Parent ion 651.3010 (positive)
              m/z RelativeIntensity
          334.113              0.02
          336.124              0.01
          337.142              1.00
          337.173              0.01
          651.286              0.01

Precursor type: [2M+Na]+
Molecule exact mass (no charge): 314.1543
Empirical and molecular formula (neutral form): C17H19FN4O
Which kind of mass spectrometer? Bruker timsTOF Pro 2
Collision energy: 20 eV
CCS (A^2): 249.6
